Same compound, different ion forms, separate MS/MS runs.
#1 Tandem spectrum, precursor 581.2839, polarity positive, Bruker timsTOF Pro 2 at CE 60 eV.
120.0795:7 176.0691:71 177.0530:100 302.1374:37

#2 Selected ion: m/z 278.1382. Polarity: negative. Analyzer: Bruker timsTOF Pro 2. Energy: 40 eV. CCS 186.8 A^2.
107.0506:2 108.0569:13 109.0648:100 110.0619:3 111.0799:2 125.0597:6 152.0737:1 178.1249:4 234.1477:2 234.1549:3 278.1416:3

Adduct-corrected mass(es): 279.1473 from 581.2839 as [2M+Na]+; 279.1455 from 278.1382 as [M-H]-.
What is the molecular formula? C15H21NO4. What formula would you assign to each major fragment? from the [2M+Na]+ precursor, 302.1374 C15H21NNaO4+, 177.0530 C8H10NaO3+, 176.0691 C8H11NNaO2+, 120.0795 C6H11NNa+. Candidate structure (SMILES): CCc1oc(C(=O)NC2(C(=O)O)CCCCC2)cc1C.
